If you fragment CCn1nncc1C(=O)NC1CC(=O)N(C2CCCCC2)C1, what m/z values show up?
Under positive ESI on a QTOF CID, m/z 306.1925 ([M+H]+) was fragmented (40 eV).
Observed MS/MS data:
- abundant [>30%]: 84.045
- less abundant [5-30%]: 83.086 / 127.051 / 141.078 / 166.123
- low abundance [<5%]: 124.051 / 224.114
